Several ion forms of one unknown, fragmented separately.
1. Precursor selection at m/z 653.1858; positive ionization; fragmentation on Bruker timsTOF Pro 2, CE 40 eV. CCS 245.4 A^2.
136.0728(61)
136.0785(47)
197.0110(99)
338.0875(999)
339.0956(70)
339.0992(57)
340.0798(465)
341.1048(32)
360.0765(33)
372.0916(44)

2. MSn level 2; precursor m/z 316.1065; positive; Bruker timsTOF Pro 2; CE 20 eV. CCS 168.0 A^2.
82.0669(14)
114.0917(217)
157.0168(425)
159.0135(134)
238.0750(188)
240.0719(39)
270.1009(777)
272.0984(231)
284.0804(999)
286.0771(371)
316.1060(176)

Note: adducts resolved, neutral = 315.0983 from 653.1858 as [2M+Na]+, 315.0992 from 316.1065 as [M+H]+.
- Predicted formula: C13H18ClN3O4
- Assign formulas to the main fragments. from the [M+H]+ precursor, 284.0804 C12H15ClN3O3+; 270.1009 C12H17ClN3O2+; 238.0750 C11H13ClN3O+; 157.0168 C6H6ClN2O+; 114.0917 C6H12NO+
- Structure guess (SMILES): Cc1c(Cl)c(C(=O)N2CCCC2(COC)C(=O)O)nn1C
